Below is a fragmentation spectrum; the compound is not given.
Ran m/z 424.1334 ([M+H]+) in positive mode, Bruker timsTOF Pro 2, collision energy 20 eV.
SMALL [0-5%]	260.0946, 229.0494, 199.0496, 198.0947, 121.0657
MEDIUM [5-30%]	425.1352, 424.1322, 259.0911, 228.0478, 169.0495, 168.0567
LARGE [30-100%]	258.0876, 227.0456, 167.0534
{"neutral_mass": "423.1253", "precursor_ion": "C22H22N3O4S+", "fragments": "258.0876 C13H12N3O3+, 227.0456 C12H7N2O3+, 167.0534 C9H11OS+", "formula": "C22H21N3O4S", "rdbe": "14", "smiles": "CC(c1ccc(S(C)=O)cc1)N(C)C(=O)Cn1cnc2c(oc3ccccc32)c1=O"}
